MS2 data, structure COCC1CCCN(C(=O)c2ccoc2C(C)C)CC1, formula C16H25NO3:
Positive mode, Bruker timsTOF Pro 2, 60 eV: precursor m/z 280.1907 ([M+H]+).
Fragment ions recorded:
mass	Relative intensity
79.055	1.000
94.042	0.893
137.060	0.657
81.071	0.558
122.037	0.474
77.039	0.385
91.055	0.326
109.066	0.321
109.029	0.246
95.013	0.184
81.034	0.128
119.050	0.073
93.034	0.052
121.030	0.045
135.045	0.034
108.056	0.031
CCS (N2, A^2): 165.2
